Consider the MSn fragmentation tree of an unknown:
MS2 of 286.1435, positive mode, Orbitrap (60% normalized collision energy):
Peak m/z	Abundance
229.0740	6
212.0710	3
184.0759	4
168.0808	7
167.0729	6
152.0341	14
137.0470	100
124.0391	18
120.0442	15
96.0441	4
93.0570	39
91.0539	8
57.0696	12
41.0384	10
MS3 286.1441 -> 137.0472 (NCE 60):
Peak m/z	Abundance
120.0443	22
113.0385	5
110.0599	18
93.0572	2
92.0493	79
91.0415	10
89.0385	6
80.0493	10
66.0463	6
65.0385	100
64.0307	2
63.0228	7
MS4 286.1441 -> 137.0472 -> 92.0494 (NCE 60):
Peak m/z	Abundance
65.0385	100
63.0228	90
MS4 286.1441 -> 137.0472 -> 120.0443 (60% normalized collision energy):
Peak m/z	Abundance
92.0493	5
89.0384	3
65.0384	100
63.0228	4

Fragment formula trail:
C17H20NO3+ -(C10H13O)-> C7H7NO2+ -(CHO2)-> C6H6N+
C17H20NO3+ -(C10H13O)-> C7H7NO2+ -(HO)-> C7H6NO+
{"adduct": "[M+H]+", "formula": "C17H19NO3", "smiles": "CCCCNc1cc(C(=O)O)ccc1Oc1ccccc1"}
